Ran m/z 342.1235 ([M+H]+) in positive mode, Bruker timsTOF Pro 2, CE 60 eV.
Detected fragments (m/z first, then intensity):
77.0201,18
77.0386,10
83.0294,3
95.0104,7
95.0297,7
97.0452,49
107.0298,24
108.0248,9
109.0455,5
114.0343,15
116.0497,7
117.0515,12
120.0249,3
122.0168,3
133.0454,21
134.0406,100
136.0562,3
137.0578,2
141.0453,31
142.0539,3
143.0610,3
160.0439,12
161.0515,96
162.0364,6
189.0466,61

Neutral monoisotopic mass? 341.1151. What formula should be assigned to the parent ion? C16H16F4N3O+. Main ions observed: 189.0466 C10H6FN2O+, 134.0406 C8H5FN+, 117.0515 C6H7F2+, 108.0248 C6H3FN+, 97.0452 C6H6F+, 95.0104 C3H2F3+, 77.0386 C6H5+, 77.0201 C3H3F2+. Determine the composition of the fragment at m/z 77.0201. C3H3F2+. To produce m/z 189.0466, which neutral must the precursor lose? C6H10F3N. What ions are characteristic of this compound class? 77.0386 = phenyl. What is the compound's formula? C16H15F4N3O. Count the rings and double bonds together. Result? 9. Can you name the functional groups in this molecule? amide; benzene ring; piperidine; pyrazole; trifluoromethyl; aryl fluoride. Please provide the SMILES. O=C(c1ccc(-n2cccn2)c(F)c1)N1CCCC(C(F)(F)F)C1.
